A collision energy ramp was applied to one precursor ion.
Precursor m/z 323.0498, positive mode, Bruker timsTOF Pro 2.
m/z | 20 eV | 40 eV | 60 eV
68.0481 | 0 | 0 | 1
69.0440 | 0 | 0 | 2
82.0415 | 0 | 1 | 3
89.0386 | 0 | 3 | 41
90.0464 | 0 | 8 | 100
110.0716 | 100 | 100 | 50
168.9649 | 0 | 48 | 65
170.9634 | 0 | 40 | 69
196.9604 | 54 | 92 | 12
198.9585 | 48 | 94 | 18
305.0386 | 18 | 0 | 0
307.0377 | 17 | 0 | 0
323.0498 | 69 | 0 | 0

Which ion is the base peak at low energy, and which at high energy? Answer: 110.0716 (C5H8N3+) and 90.0464 (C7H6+), respectively.
Question: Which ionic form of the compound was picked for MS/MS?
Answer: [M+H]+
Question: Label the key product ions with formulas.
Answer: 305.0386 C13H14BrN4+, 196.9604 C8H6BrO+, 168.9649 C7H6Br+, 110.0716 C5H8N3+, 90.0464 C7H6+, 89.0386 C7H5+
Question: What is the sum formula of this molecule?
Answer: C13H15BrN4O
Question: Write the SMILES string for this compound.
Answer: C(=O)(NCCc1nncn1C)c1ccc(Br)cc1C
